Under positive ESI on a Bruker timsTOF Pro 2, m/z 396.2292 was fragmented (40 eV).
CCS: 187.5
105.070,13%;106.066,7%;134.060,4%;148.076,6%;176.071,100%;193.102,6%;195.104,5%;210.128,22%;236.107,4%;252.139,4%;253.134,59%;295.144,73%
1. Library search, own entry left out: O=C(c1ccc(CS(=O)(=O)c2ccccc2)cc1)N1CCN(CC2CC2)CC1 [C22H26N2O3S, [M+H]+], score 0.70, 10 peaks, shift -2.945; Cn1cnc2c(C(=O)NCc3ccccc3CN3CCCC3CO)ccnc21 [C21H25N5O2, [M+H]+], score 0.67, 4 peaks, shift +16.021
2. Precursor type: [M+H]+
3. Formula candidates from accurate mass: C23H29N3O3 (+2.6 ppm), C21H31F2N3S (+3.2 ppm), C23H29F4N (-4.3 ppm), C18H29F4N3O2 (+5.9 ppm), C20H31ClFN5 (-8.3 ppm); 53 CHNOPSFCl formulas within 10 ppm
4. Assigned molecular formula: C23H29N3O3
5. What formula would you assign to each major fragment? 295.144 C18H19N2O2+, 253.134 C16H17N2O+, 236.107 C16H14NO+, 210.128 C15H16N+, 176.071 C10H10NO2+, 148.076 C9H10NO+, 106.066 C7H8N+, 105.070 C8H9+
6. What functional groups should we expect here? amide; tertiary amine; benzene ring; morpholine
7. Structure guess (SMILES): CC(=O)Nc1cc(C(=O)NCc2cccc(CN3CCOC(C)C3)c2)ccc1C
